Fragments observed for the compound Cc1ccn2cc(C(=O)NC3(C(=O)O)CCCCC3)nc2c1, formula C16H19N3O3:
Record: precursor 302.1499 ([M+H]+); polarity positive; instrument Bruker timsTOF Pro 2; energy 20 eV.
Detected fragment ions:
# w up to 5%
176.0830 [C9H10N3O+],158.0721 [C9H8N3+]
# m 5 to 30%
177.0667,159.0561 [C9H7N2O+]
# s over 30%
302.1503 [C16H20N3O3+],256.1449 [C15H18N3O+]
CCS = 175.8
